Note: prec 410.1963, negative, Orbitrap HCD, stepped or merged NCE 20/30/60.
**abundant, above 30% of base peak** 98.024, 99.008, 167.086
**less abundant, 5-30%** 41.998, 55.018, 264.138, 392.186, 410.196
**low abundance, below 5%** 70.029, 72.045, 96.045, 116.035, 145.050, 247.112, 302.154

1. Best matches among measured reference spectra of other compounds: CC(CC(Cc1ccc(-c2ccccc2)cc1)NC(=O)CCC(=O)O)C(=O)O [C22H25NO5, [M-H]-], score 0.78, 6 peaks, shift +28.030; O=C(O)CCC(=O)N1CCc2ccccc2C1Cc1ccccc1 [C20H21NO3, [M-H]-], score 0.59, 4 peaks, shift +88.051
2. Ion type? [M-H]-
3. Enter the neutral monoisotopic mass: 411.2046
4. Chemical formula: C24H29NO5
5. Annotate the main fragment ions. 392.186 C24H26NO4-, 264.138 C18H18NO-, 167.086 C13H11-, 99.008 C4H3O3-, 98.024 C4H4NO2-
6. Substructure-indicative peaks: 41.998 = cyanate
7. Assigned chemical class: Benzene and substituted derivatives / Biphenyls and derivatives
8. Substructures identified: carboxylic acid; ester; amide; benzene ring
9. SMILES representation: CCOC(=O)C(C)CC(Cc1ccc(-c2ccccc2)cc1)NC(=O)CCC(=O)O
10. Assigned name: Sacubitril
